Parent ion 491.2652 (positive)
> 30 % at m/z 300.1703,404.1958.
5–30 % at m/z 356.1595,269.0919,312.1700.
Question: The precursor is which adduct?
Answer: [M+H]+
Question: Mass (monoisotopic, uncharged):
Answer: 490.2580
Question: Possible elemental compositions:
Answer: C28H34N4O4 (-0.2 ppm), C24H38F3N2O3P (+1.4 ppm), C22H35N8O3P (+1.9 ppm), C14H39N10O5PS (+3.3 ppm), C17H35F4N8O2P (+4.6 ppm); 91 CHNOPSFCl formulas within 5 ppm
Question: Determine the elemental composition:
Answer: C28H34N4O4
Question: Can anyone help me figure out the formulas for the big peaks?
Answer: 404.1958 C24H26N3O3+, 356.1595 C19H22N3O4+, 312.1700 C18H22N3O2+, 300.1703 C17H22N3O2+, 269.0919 C15H13N2O3+
Question: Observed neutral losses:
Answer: C4H9NO (morpholine) to 404.1958
Question: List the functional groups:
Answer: amide, lactam, aniline nitrogen, benzene ring, piperidine, morpholine
Question: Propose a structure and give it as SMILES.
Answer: CC(C)c1ccc(NC(=O)CN2C(=O)C3CCCCN3c3ccc(C(=O)N4CCOCC4)cc32)cc1
Question: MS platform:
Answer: Orbitrap ID-X
Question: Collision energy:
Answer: NCE 30%
